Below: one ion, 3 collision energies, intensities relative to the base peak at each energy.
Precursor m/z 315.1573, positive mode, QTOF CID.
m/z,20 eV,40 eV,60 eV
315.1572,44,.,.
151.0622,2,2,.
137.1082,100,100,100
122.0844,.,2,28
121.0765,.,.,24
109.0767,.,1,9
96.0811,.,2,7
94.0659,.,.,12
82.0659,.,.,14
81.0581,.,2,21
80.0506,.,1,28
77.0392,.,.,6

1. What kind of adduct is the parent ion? [M+H]+
2. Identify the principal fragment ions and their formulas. 137.1082 C8H13N2+; 122.0844 C7H10N2+; 121.0765 C7H9N2+; 94.0659 C6H8N+; 80.0506 C5H6N+
3. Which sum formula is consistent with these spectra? C15H18N6O2
4. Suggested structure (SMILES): COc1cnc(-c2noc(C(C)c3c(C)nn(C)c3C)n2)cn1
